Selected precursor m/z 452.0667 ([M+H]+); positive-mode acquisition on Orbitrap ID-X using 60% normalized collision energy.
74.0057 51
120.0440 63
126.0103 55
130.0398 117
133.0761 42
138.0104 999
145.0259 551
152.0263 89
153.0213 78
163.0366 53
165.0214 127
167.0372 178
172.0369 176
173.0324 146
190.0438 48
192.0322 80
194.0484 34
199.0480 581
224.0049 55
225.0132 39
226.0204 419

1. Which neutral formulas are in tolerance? C18H13ClF3N7S (+0.1 ppm), C20H10F5N3O4 (+0.6 ppm), C23H9F4N3O3 (+3.1 ppm), C15H14ClN9O4S (+3.6 ppm), C13H16F3NO13 (+4.5 ppm); 180 CHNOPSFCl formulas within 5 ppm
2. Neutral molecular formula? C18H13ClF3N7S
3. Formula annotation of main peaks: 226.0204 C9H9ClN3S+, 145.0259 C7H4F3+, 130.0398 C7H4N3+
4. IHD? 14
5. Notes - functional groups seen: thioether; benzene ring; trifluoromethyl; aryl chloride
6. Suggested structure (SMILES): Cn1c(SCc2nnnn2-c2ccc(C(F)(F)F)cc2)nnc1-c1ccccc1Cl
